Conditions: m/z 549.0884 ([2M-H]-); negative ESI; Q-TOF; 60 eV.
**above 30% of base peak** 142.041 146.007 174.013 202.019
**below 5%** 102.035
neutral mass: 275.0477
formula: C11H9N5O2S
fragments: 202.019 C8H4N5S-
smiles: O=C(O)CCSc1nc2ccccc2c2nnnn12
